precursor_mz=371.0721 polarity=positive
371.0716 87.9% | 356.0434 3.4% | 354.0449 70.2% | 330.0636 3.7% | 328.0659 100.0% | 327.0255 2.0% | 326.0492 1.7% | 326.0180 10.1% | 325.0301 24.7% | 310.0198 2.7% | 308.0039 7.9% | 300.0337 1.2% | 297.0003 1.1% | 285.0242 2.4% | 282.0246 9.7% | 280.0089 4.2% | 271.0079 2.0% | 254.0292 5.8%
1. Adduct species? [M+H]+
2. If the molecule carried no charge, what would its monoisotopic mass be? 370.0641
3. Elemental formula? C14H19BrN4O3
4. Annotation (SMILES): CCOC(=O)c1nc(N2CCCN(C(N)=O)CC2)ccc1Br
5. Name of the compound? ethyl 3-bromo-6-(4-carbamoyl-1,4-diazepan-1-yl)pyridine-2-carboxylate
6. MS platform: Bruker timsTOF Pro 2
7. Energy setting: 20 eV
8. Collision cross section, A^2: 170.8
